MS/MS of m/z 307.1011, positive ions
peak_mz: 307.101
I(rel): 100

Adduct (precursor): [M+H]+
Formula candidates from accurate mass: C17H14N4S (-0.3 ppm), C15H16FN2O2P (+1.6 ppm), C14H21ClFO2P (-4.4 ppm); 27 CHNOPSFCl formulas within 5 ppm
What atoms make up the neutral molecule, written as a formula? C17H14N4S
Structure, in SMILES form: s1c2c(c3c(-n4cnc5ccccc54)nc(C)nc13)CCC2
MS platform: Orbitrap ID-X
Energy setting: 20% (normalized)
